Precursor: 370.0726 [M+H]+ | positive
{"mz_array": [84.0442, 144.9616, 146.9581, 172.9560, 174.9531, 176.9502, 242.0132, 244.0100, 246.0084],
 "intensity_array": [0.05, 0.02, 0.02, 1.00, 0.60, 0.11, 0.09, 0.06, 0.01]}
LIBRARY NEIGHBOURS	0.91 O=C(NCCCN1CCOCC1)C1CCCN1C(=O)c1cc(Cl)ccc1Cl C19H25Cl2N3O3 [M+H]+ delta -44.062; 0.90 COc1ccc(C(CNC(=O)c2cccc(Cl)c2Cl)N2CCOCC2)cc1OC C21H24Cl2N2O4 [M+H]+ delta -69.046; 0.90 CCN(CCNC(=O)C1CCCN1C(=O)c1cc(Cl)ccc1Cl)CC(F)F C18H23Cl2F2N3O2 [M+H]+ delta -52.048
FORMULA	C16H17Cl2N3O3
GROUPS	amide, lactam, benzene ring, pyrrolidine, aryl chloride
SMILES	O=C1CC(NC(=O)C2CCCN2C(=O)c2cc(Cl)cc(Cl)c2)CN1
NAME	1-(3,5-dichlorobenzoyl)-N-(5-oxopyrrolidin-3-yl)pyrrolidine-2-carboxamide
INSTRUMENT	Bruker timsTOF Pro 2
COLLISION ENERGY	40 eV
CCS	190.1
